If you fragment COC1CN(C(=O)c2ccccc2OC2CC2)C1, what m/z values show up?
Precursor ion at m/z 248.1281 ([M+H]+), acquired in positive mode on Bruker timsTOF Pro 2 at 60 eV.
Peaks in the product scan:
**Intense [>30%]** 77.0388 [C6H5+], 91.0550 [C7H7+], 115.0545 [C9H7+]
**Moderate [5-30%]** 65.0389 [C5H5+], 70.0653 [C4H8N+], 79.0545 [C6H7+], 89.0390 [C7H5+], 92.0257 [C6H4O+], 93.0334 [C6H5O+], 102.0333 [C7H4N+], 103.0541 [C8H7+], 105.0708 [C8H9+], 121.0292 [C7H5O2+], 128.1062
**Faint [<5%]** 81.0583, 120.0203 [C7H4O2+]
CCS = 153.2
